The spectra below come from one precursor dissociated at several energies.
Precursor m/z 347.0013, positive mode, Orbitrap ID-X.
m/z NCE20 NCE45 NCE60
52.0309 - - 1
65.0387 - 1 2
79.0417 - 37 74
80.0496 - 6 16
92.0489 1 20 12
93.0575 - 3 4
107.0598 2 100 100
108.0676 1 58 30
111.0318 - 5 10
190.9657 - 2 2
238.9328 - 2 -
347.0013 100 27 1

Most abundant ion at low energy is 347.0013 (C13H13Cl2N2O3S+); at high energy it is 107.0598 (C6H7N2+).
{"adduct": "[M+H]+", "fragments": "108.0676 C6H8N2+, 107.0598 C6H7N2+, 92.0489 C6H6N+, 80.0496 C5H6N+, 79.0417 C5H5N+", "formula": "C13H12Cl2N2O3S", "smiles": "COc1c(S(=O)(=O)NCc2cccnc2)ccc(Cl)c1Cl"}
